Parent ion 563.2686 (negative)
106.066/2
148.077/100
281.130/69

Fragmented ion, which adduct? [2M-H]-. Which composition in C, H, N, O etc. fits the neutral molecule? C17H18N2O2. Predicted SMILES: CC(C(=O)N1CCCc2cccc(O)c21)c1cccnc1. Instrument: Bruker timsTOF Pro 2. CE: 40 eV.
